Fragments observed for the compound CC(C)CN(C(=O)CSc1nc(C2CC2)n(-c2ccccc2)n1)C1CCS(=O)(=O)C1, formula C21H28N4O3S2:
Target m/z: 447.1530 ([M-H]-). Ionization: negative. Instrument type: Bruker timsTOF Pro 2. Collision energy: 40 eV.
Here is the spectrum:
> 216.0584|999
> 200.0852|532
> 216.0644|446
> 117.0477|209
> 109.0116|201
> 255.1636|119
> 112.9848|119
> 117.0440|88
> 255.1605|88
> 255.1574|47
CCS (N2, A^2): 214.0
